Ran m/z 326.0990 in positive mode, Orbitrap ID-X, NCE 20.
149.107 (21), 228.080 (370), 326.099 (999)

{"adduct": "[M+H]+", "formula": "C14H19N3O2S2", "smiles": "Cc1ccc(S(=O)(=O)N2CCCC(c3ccn(C)n3)C2)s1"}
